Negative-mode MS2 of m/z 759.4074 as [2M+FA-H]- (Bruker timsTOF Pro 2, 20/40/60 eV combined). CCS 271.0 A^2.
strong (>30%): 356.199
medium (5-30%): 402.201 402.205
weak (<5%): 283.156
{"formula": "C20H27N3O3"}
